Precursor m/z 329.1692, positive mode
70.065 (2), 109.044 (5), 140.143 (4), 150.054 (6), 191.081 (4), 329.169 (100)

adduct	[M+H]+
formula	C16H25FN2O2S
fragments	140.143 C9H18N+; 109.044 C7H6F+
smiles	CC(C)N1CCC(CNS(=O)(=O)Cc2ccc(F)cc2)CC1
instrument	Orbitrap ID-X
collision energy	20% (normalized)
